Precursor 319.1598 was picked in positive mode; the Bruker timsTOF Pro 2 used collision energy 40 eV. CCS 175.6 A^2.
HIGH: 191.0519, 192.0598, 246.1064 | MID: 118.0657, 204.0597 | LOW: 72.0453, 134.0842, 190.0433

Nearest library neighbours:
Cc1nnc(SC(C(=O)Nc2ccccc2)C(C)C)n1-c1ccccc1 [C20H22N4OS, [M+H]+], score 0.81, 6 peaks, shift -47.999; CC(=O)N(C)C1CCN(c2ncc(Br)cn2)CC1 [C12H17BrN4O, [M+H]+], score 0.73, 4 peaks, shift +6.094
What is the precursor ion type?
[M+H]+
Top-ranked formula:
C16H22N4OS
Molecular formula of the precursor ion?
C16H23N4OS+
Structure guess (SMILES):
Cc1ccc(-c2nnc(SC(C(=O)N(C)C)C(C)C)[nH]2)cc1
Compound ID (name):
N,N,3-trimethyl-2-{[5-(4-methylphenyl)-4H-1,2,4-triazol-3-yl]sulfanyl}butanamide
